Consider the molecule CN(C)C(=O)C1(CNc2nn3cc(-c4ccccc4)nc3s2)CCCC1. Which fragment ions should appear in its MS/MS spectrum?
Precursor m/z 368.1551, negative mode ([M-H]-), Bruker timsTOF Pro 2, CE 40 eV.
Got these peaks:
|| m/z || I ||
|| 140.1079 || 1.00 ||
|| 174.0255 || 0.68 ||
|| 194.1299 || 0.20 ||
|| 98.0713 || 0.12 ||
|| 122.0970 || 0.07 ||
|| 148.0225 || 0.03 ||
|| 173.0176 || 0.02 ||
